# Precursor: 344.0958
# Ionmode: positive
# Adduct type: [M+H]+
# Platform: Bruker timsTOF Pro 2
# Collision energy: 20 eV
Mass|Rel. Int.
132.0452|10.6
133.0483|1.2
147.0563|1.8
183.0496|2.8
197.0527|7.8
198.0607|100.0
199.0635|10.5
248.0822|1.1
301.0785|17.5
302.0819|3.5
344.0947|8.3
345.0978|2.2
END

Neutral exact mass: 343.0881
Identify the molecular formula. C16H11F2N5O2
Molecular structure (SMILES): N#Cc1ccccc1OCc1nnnn1-c1ccc(OC(F)F)cc1
